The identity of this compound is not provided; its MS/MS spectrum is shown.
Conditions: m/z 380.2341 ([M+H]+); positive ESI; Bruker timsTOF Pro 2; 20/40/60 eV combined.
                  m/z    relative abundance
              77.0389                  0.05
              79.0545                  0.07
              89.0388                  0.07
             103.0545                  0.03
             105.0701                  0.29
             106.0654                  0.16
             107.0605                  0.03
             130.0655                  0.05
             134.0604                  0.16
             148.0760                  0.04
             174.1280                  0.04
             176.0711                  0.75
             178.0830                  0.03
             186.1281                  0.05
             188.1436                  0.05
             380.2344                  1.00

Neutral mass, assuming [M+H]+: 380.2341 - 1.0073 = 379.2268 Da.
We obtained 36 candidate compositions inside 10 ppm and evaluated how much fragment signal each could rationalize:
C20H30FN3O3 -0.8 ppm, 99%
C23H29N3O2 +2.2 ppm, 99%
C20H33N3O2S -6.7 ppm, 99%
Parsimony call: C23H29N3O2 (+2.2 ppm, RDBE 11) beats C20H30FN3O3, which covers the fragments equally but needs more heteroatom kinds.
Breaking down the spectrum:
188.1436 C13H18N+, loss of C10H12N2O2
186.1281 C13H16N+, loss of C10H14N2O2
176.0711 C10H10NO2+, loss of C13H20N2
134.0604 C8H8NO+, loss of C15H22N2O
106.0654 C7H8N+, loss of C16H22N2O2
105.0701 C8H9+, loss of C15H21N3O2
89.0388 C7H5+, loss of C16H25N3O2
79.0545 C6H7+, loss of C17H23N3O2
77.0389 C6H5+, loss of C17H25N3O2; phenyl
The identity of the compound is CC(=O)NCc1ccc(C(=O)NCC2CCN(CCc3ccccc3)C2)cc1, formula C23H29N3O2.
